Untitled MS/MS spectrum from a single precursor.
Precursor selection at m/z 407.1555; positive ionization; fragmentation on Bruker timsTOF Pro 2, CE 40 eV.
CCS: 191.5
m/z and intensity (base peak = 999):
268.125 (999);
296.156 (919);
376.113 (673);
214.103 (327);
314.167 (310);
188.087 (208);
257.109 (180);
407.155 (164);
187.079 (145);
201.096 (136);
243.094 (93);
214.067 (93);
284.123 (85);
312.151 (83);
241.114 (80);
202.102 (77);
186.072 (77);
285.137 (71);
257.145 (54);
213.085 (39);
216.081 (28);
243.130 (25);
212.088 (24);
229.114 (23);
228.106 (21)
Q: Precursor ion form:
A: [M+H]+
Q: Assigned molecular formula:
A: C19H23FN4O3S
Q: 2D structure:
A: CNS(=O)(=O)NC1CCN(C(=O)c2cc(C3CC3)nc3ccc(F)cc23)CC1
